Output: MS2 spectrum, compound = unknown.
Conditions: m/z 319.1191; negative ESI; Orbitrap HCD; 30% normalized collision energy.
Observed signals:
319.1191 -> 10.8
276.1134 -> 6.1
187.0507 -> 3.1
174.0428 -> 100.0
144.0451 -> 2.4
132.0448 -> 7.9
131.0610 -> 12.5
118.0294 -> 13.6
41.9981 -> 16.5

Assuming [M-H]-, what neutral mass results? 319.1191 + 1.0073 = 320.1264 Da.
Candidates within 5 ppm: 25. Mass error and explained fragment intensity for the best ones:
C13H16F4N4O +1.1 ppm, 33%
C11H13FN10O +1.9 ppm, 33%
C18H16N4O2 -3.0 ppm, 100%
C9H18FN8O2P -3.3 ppm, 100%
C10H18ClFN8O -3.9 ppm, 99%
Tied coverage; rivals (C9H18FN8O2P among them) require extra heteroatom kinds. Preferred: C18H16N4O2, -3.0 ppm, RDBE 13.
Formulas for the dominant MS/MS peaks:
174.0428 C9H6N2O2-, loss of C9H9N2
132.0448 C8H6NO-, loss of C10H9N3O
131.0610 C8H7N2-, loss of C10H8N2O2
118.0294 C7H4NO-, loss of C11H11N3O
41.9981 CNO-, loss of C17H15N3O; cyanate
Interpreted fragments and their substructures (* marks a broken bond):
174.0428 *NC(=O)Cc1noc2ccccc12
132.0448 *Cc1noc2ccccc12
131.0610 *c1nc2ccccc2n1C
118.0294 *c1noc2ccccc12
Output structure Cn1c(CNC(=O)Cc2noc3ccccc23)nc2ccccc21, formula C18H16N4O2.
